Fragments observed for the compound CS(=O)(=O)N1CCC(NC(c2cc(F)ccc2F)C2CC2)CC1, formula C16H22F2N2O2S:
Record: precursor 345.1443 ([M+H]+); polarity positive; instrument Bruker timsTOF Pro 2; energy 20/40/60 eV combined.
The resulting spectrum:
[
127.036  81 C7H5F2+
139.036  2 C8H5F2+
146.053  2
147.061  7
152.044  4 C9H6F2+
162.059  3 C6H12NO2S+
165.052  3 C10H7F2+
167.067  100 C10H9F2+
179.085  2 C6H15N2O2S+
345.144  4 C16H23F2N2O2S+
]
